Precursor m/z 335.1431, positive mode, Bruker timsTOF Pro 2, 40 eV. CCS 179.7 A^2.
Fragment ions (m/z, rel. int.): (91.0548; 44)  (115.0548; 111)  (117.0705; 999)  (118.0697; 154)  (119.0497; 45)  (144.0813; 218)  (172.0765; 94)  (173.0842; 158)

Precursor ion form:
[M+H]+
Candidate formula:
C17H22N2O3S
Report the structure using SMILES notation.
Cc1ccc(-c2nc(CS(=O)CC(=O)NCC(C)C)co2)cc1
Proper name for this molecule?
2-{[2-(4-methylphenyl)-1,3-oxazol-4-yl]methanesulfinyl}-N-(2-methylpropyl)acetamide
